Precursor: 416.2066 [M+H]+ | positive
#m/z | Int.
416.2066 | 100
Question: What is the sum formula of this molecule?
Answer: C23H29NO6
Question: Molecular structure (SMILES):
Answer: COC1=C(C)C(=O)OC12C(=O)C(C)=C1CCCCN3C(C4CC(C)C(=O)O4)CCC132
Question: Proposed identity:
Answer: Protostemotinine
Question: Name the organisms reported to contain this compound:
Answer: Stemona japonica, Stemona sessilifolia and 2 more
Question: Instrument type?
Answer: Orbitrap ID-X
Question: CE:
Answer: 20% (normalized)
